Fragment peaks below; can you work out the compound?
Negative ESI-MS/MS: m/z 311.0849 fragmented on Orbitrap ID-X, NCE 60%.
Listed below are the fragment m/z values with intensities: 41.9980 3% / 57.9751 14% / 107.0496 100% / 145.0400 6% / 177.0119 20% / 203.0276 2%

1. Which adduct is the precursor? [M-H]-
2. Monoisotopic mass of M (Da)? 312.0932
3. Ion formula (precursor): C17H15N2O2S-
4. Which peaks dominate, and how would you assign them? 177.0119 C8H5N2OS-, 145.0400 C8H5N2O-, 107.0496 C7H7O-
5. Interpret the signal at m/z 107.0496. C7H7O-
6. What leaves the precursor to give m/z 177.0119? C9H10O
7. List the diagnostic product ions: 41.9980 = cyanate
8. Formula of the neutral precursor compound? C17H16N2O2S
9. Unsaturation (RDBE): 11
10. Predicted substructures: thioether, benzene ring, pyrimidine
11. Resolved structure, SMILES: Cc1cccc(OCCSc2nc(=O)c3ccccc3[nH]2)c1
